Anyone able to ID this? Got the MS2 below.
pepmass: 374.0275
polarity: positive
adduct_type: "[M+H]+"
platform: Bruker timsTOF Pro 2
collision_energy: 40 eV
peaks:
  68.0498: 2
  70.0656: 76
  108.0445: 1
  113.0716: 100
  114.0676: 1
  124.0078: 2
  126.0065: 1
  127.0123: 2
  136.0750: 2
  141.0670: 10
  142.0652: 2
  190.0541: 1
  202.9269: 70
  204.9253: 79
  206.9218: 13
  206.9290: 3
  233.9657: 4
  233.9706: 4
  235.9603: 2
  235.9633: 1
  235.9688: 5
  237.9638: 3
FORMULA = C14H17BrClN3O2
GROUPS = amide, urea, benzene ring, pyrrolidine, aryl chloride, aryl bromide
SMILES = CN(Cc1cc(Br)ccc1Cl)C(=O)C1CCCN1C(N)=O
